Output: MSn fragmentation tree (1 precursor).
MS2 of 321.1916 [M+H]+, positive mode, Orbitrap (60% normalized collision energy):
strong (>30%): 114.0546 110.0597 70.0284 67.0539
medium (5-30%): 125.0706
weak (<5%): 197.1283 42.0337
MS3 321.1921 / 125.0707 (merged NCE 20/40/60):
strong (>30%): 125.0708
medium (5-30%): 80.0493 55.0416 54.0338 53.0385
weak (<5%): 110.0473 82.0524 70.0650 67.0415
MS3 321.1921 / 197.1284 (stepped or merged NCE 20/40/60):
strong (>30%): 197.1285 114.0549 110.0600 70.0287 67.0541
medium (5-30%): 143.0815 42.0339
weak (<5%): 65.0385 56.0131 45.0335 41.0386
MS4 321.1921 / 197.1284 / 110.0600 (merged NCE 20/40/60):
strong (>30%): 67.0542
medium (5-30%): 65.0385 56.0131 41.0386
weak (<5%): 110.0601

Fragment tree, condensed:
C16H25N4O3+, minus C10H16N2O2 gives C6H9N2O+
C16H25N4O3+, minus C6H8N2O gives C10H17N2O2+, minus C4H9NO gives C6H8NO+
formula	C16H24N4O3
smiles	CCc1cnc(OC2CCN(C(=O)N3CCOCC3)CC2)nc1
